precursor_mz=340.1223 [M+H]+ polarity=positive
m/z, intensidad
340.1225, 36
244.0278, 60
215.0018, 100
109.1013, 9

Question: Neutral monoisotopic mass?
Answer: 339.1140
Question: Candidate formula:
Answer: C16H21NO5S
Question: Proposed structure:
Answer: O=C(O)COc1ccc(S(=O)(=O)N2CCC3CCCCC32)cc1
Question: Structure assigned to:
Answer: rac-2-{4-[(3aR,7aR)-octahydro-1H-indole-1-sulfonyl]phenoxy}acetic acid
Question: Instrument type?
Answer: Bruker timsTOF Pro 2
Question: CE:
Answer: 20 eV
